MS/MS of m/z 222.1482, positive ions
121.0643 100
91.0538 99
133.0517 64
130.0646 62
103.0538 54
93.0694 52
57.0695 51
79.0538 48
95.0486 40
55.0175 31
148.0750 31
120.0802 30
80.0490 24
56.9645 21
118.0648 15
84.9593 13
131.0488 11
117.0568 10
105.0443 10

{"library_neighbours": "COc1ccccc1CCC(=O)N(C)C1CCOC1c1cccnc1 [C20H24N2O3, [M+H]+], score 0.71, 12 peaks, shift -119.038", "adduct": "[M+H-H2O]+", "formula": "C13H21NO3", "class": "Benzenoids > Benzene and substituted derivatives > Benzyl alcohols", "name": "Salbutamol", "smiles": "CC(C)(C)NCC(O)c1ccc(O)c(CO)c1", "instrument": "Orbitrap ID-X", "collision_energy": "60% (normalized)"}
